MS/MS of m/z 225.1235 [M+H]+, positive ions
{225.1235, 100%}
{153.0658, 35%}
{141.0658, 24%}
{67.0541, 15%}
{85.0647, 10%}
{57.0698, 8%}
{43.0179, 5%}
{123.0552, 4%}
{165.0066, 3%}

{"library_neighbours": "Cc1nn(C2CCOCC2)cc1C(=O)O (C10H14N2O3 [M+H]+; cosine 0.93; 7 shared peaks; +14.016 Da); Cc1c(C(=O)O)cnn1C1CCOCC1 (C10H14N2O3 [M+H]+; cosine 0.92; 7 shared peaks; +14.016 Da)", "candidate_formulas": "C11H16N2O3 (+0.6 ppm), C9H18F2N2S (+1.6 ppm), C8H17FN2O4 (-4.5 ppm); 4 CHNOPSFCl formulas within 5 ppm", "formula": "C11H16N2O3", "precursor_ion": "C11H17N2O3+", "fragments": "153.0658 C7H9N2O2+, 141.0658 C6H9N2O2+, 85.0647 C5H9O+, 67.0541 C5H7+, 57.0698 C4H9+", "smiles": "C(=O)(O)c1c(C)nn(C2CCOCC2)c1C", "instrument": "Orbitrap ID-X", "collision_energy": "20% (normalized)"}
